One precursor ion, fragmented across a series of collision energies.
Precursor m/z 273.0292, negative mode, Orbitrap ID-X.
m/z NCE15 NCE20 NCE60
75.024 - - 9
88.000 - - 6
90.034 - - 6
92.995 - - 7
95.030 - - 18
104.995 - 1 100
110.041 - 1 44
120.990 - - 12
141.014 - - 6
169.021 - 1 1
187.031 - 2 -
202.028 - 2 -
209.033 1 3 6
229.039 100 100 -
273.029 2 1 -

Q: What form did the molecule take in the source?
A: [M-H]-
Q: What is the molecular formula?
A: C11H6F4N2O2
Q: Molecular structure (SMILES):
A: O=C(O)c1cnn(-c2ccccc2F)c1C(F)(F)F
